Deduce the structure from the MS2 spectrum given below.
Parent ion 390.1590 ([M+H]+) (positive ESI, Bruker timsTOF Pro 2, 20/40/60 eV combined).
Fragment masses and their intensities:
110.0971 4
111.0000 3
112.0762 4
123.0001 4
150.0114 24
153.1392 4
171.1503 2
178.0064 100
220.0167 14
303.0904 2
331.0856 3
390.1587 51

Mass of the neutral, [M+H]+ basis: 390.1590 - 1.0073 = 389.1517 Da
Accurate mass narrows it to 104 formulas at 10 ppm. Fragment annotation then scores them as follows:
C14H27F3N3O2PS +0.9 ppm, 93%
C13H24ClN9OS +1.1 ppm, 89%
C13H23F4N5O2S +2.2 ppm, 94%
C20H24ClN3O3 +2.8 ppm, 99%
Top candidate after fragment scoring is C20H24ClN3O3 at +2.8 ppm with RDBE 10.
Product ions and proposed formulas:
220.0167 C11H7ClNO2+, loss of C9H18N2O
178.0064 C9H5ClNO+, loss of C11H20N2O2
153.1392 C9H17N2+, loss of C11H8ClNO3
150.0114 C8H5ClN+, loss of C12H20N2O3
112.0762 C6H10NO+, loss of C14H15ClN2O2
These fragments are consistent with 1-[3-(2-chlorophenyl)-5-methyl-1,2-oxazole-4-carbonyl]-N-propylpiperidine-4-carboxamide, C20H24ClN3O3 (CCCNC(=O)C1CCN(C(=O)c2c(-c3ccccc3Cl)noc2C)CC1).
